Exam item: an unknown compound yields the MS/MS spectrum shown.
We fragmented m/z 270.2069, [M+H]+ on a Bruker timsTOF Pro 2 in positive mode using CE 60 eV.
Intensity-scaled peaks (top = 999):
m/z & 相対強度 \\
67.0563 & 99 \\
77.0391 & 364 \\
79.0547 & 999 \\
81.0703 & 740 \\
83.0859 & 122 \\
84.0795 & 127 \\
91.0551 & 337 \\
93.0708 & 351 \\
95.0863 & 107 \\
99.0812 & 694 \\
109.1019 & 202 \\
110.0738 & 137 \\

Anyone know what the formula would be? C15H27NO3
Annotated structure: CC1CC(C)C(C(=O)NCC(O)C2CCCCC2)O1
